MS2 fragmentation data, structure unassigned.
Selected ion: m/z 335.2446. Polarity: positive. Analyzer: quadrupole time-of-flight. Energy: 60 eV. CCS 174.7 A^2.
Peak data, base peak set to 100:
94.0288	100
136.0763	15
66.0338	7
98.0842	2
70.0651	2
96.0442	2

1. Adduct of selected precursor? [M+H]+
2. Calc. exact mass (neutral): 334.2369
3. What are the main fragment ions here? 136.0763 C8H10NO+; 94.0288 C5H4NO+; 66.0338 C4H4N+
4. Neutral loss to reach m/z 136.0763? C10H21N3O
5. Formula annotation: C18H30N4O2
6. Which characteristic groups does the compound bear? amide, tertiary amine, piperazine, morpholine
7. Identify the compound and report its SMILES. O=C(c1cccn1C(C)C)N1CCOC(CN2CCN(C)CC2)C1
